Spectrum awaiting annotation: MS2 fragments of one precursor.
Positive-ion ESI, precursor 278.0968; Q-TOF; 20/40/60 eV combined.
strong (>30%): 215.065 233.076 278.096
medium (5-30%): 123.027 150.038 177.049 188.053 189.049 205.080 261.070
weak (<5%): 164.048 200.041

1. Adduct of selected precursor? [M+H]+
2. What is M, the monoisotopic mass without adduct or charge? 277.0885
3. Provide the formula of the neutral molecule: C13H15N3O2S
4. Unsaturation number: 8
5. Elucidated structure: Cc1cccc2nc(N3CC(O)CC3C(N)=O)sc12
